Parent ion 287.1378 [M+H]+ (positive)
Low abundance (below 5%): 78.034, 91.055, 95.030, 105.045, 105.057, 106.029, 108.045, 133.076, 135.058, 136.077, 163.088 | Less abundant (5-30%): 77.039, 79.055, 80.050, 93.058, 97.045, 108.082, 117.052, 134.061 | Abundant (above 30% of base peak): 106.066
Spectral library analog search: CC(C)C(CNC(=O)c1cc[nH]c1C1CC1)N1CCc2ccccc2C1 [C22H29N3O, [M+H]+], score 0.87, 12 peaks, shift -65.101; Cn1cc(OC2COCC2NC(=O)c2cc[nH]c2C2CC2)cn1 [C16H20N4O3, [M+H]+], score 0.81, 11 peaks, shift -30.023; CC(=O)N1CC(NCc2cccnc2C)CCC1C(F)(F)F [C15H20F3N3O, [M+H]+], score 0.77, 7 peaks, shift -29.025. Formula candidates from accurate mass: C12H22F3O2P (-1.5 ppm), C14H17F3N2O (+4.3 ppm), C9H18N8OS (-6.7 ppm), C10H24Cl2N4O (-7.7 ppm); 30 CHNOPSFCl formulas within 10 ppm. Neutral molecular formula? C14H17F3N2O. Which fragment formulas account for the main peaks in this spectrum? 135.058 C7H7N2O+, 134.061 C8H8NO+, 117.052 C6H7F2+, 97.045 C6H6F+, 80.050 C5H6N+. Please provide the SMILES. O=C(NCC1(C(F)(F)F)CCC1)c1[nH]ccc1C1CC1. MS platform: Bruker timsTOF Pro 2. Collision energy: 40 eV. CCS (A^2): 161.9.
